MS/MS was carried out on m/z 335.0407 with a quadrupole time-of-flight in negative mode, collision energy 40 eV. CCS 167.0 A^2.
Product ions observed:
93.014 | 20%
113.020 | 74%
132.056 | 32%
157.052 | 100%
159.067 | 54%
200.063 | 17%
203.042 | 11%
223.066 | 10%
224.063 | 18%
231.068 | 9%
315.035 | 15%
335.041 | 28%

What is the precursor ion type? [M-H]-. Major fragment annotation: 159.067 C8H7N4-, 157.052 C8H5N4-, 113.020 C6H3F2-. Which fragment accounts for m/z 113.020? C6H3F2-. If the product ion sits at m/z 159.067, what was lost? C6H2F2O2S. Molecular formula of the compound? C14H10F2N4O2S. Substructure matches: aniline nitrogen, sulfonamide, benzene ring, pyridine, pyrazole, aryl fluoride. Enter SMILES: O=S(=O)(Nc1cccnc1-n1cccn1)c1ccc(F)cc1F.
